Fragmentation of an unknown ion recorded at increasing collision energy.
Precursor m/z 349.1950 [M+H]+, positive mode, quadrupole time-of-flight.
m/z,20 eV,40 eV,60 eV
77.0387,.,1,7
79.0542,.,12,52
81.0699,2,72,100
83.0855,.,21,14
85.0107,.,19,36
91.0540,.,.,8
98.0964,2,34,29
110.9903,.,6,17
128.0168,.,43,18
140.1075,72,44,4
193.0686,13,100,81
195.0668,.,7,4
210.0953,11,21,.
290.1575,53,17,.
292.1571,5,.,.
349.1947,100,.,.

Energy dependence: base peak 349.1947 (C19H29N2O2S+) at low CE -> 81.0699 (C6H9+) at high CE.
Fragments	290.1575 C17H24NOS+, 210.0953 C11H16NOS+, 193.0686 C11H13OS+, 140.1075 C8H14NO+, 128.0168 C5H6NOS+, 110.9903 C5H3OS+, 98.0964 C6H12N+, 85.0107 C4H5S+
Formula	C19H28N2O2S
Smiles	C1CCCCC1c1cc(C(=O)NC2CCC(NC(C)=O)CC2)cs1
Name	5-cyclohexyl-N-(4-acetamidocyclohexyl)thiophene-3-carboxamide
